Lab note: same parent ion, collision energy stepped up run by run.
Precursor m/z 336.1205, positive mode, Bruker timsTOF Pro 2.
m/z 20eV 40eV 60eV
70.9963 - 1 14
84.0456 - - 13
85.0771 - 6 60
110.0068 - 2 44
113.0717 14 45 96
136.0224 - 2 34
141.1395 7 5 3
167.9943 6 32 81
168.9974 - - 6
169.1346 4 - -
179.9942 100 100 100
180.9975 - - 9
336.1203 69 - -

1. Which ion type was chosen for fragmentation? [M+H]+
2. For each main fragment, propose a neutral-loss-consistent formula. 179.9942 C8H6NS2+; 167.9943 C7H6NS2+; 113.0717 C5H9N2O+; 110.0068 C5H4NS+; 85.0771 C4H9N2+; 84.0456 C4H6NO+
3. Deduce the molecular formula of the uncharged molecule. C16H21N3OS2
4. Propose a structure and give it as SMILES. CC(C)CC1C(=O)NCCN1Cc1cnc(-c2cccs2)s1
